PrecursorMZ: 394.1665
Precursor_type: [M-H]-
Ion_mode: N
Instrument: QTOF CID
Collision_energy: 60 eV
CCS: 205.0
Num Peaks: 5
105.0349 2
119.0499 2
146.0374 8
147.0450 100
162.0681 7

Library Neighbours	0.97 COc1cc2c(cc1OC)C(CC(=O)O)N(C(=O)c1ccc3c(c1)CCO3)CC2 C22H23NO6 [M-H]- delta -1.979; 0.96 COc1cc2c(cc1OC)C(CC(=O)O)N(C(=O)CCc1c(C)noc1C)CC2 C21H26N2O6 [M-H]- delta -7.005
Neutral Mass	395.1733
Formula	C23H25NO5
Fragments	162.0681 C10H10O2-; 147.0450 C9H7O2-; 146.0374 C9H6O2-
Name	2-[2-(2,3-dihydro-1H-indene-5-carbonyl)-6,7-dimethoxy-1,2,3,4-tetrahydroisoquinolin-1-yl]acetic acid
Smiles	COc1cc2c(cc1OC)C(CC(=O)O)N(C(=O)c1ccc3c(c1)CCC3)CC2
